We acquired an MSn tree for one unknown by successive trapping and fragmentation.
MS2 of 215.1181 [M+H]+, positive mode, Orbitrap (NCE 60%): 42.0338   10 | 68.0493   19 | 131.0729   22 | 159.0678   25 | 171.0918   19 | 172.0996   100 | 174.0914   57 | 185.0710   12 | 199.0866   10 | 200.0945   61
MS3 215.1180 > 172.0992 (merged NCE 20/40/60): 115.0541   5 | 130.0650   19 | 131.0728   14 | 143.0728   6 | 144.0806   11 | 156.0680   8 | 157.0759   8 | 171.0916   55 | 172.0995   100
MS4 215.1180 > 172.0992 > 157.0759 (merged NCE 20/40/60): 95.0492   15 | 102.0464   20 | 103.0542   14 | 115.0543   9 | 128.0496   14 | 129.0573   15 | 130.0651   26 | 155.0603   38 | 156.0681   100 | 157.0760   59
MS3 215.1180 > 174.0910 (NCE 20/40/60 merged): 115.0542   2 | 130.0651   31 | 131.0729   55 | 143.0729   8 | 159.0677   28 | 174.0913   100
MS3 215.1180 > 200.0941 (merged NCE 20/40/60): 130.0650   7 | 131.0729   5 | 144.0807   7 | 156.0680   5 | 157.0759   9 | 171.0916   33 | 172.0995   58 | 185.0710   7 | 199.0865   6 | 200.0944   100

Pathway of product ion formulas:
C13H15N2O+ -(C2H3O)-> C11H12N2+ -(CH3)-> C10H9N2+
C13H15N2O+ -(C2H3N)-> C11H12NO+
C13H15N2O+ -(CH3)-> C12H12N2O+
Formula	C13H14N2O
Name	harmaline
Smiles	COc1ccc2c3c([nH]c2c1)C(C)=NCC3
Main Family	Nitrariaceae
